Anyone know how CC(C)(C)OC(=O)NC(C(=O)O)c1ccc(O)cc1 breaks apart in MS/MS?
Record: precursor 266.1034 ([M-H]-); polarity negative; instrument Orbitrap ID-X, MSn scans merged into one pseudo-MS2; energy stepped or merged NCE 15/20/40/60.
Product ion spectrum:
41.003 2 C2HO-
41.998 4 CNO-
50.003 3
57.034 2 C3H5O-
65.040 4 C5H5-
90.035 13 C6H4N-
92.027 2 C6H4O-
93.035 42 C6H5O-
118.030 67 C7H4NO-
120.045 100 C7H6NO-
148.040 25 C8H6NO2-
192.030 27 C9H6NO4-
